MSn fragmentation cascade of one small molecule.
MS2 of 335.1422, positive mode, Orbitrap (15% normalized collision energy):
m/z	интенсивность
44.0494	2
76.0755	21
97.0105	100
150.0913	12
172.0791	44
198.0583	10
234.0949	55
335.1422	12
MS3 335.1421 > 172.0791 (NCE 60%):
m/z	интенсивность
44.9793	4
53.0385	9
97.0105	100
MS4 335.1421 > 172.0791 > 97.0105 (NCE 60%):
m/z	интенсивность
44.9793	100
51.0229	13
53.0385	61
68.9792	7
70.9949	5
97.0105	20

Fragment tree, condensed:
C17H23N2O3S+ -(C9H9NO2)-> C8H14NOS+ -(C3H9NO)-> C5H5S+
Adduct: [M+H]+
Formula: C17H22N2O3S
Smiles: c1ccc(OCC)c(NC(=O)N(CCOC)Cc2ccsc2)c1
